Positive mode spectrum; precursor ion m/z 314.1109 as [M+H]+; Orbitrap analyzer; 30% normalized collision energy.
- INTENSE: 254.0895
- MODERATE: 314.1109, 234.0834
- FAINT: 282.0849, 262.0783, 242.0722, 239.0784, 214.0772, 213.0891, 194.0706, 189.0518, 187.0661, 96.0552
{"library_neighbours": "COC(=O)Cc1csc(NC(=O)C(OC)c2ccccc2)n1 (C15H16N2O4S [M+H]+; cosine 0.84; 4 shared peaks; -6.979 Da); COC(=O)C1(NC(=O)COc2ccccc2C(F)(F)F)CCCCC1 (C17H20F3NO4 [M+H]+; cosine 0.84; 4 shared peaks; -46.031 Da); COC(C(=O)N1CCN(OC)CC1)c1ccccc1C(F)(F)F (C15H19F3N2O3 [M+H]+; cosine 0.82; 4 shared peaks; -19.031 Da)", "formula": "C14H14F3N3O2", "rdbe": "8", "smiles": "COC(C(=O)Nc1cnn(C)c1)c1ccccc1C(F)(F)F"}
